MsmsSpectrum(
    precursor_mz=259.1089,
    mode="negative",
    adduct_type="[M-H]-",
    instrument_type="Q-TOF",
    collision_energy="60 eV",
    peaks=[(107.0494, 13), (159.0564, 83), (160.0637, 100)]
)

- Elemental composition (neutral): C14H16N2O3
- Peak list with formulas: 160.0637 C9H8N2O-, 159.0564 C9H7N2O-
- Annotated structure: Cc1cc(C)cc2nc(N3CCC(C(=O)O)C3)oc12
